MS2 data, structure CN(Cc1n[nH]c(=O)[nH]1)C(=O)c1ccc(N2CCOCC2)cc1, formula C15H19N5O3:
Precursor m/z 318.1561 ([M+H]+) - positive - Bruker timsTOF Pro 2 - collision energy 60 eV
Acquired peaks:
pk 77.0394 0.24 | pk 79.0548 0.16 | pk 91.0549 0.58 | pk 104.0498 0.18 | pk 105.0704 0.14 | pk 106.0656 0.14 | pk 115.0552 0.05 | pk 117.0578 0.26 | pk 118.0417 0.06 | pk 118.0657 0.27 | pk 119.0732 0.15 | pk 131.0729 0.04 | pk 132.0816 0.28 | pk 134.0963 0.07 | pk 162.0924 0.09 | pk 190.0867 1.00
Ion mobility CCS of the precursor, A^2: 179.8
